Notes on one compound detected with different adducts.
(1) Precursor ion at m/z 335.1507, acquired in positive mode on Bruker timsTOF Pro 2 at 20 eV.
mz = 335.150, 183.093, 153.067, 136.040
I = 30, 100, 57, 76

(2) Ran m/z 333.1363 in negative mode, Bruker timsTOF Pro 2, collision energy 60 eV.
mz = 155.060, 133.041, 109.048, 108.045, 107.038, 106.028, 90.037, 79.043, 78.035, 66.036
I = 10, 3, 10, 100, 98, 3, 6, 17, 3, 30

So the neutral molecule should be 334.1434 from 335.1507 as [M+H]+, 334.1436 from 333.1363 as [M-H]-.
1. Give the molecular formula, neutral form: C19H18N4O2
2. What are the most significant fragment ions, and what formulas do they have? from the [M-H]- precursor, 155.060 C10H7N2-; 108.045 C6H6NO-; 90.037 C6H4N-; 79.043 C5H5N-; 66.036 C4H4N-
3. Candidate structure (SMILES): Cc1ccc(C(=O)NC(C)c2ccc(-c3cncnc3)cc2)c(=O)[nH]1
